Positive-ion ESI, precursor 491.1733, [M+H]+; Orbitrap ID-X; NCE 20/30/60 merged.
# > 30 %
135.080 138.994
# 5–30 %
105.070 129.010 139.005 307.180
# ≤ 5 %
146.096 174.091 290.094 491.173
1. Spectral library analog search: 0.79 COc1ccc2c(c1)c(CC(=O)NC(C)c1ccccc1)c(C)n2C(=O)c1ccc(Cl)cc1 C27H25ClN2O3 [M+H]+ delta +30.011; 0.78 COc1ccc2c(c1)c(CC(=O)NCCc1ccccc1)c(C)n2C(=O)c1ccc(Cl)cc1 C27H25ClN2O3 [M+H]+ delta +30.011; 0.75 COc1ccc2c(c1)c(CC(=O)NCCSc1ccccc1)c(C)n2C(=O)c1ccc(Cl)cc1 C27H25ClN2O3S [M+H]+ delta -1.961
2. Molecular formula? C28H27ClN2O4
3. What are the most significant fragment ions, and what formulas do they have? 307.180 C20H23N2O+, 146.096 C10H12N+, 138.994 C7H4ClO+, 135.080 C9H11O+, 105.070 C8H9+
4. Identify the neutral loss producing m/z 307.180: C8H5ClO3
5. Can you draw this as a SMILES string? CCc1ccc(N2C(=O)CC(N(CCc3ccc(OC)cc3)C(=O)c3ccc(Cl)cc3)C2=O)cc1
